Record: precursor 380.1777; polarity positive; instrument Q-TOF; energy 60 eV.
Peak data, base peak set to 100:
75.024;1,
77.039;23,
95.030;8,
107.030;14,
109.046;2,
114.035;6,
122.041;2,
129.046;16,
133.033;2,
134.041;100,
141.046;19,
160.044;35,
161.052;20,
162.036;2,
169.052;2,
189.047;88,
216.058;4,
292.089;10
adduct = [M+H]+
formula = C22H22FN3O2
smiles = CC(C)C(C)N(C(=O)c1nn(-c2ccc(F)cc2)ccc1=O)c1ccccc1
